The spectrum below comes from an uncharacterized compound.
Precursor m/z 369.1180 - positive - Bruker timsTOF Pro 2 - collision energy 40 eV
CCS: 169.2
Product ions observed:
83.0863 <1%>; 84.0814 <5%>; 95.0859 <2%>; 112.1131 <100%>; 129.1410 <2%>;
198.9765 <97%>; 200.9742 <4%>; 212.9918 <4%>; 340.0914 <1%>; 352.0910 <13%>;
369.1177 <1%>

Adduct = [M+H]+
Neutral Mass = 368.1099
Neutral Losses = H3N (ammonia) to 352.0910
Diagnostic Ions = 84.0814 = tetrahydropyridinium (piperidine type)
Formula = C17H25BrN2O2
Smiles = COc1ccc(CCC(=O)N2CCCC(C(C)N)C2)cc1Br
